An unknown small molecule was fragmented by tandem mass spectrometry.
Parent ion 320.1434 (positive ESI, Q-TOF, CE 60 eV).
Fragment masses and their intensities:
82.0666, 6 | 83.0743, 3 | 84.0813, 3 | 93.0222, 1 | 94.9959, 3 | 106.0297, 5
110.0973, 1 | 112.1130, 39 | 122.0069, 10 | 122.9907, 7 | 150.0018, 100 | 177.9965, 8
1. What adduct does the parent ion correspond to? [M+H]+
2. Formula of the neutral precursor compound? C16H21N3O2S
3. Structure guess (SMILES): o1cccc1-c1ncc(C(=O)N(C)CC2CCN(C)CC2)s1
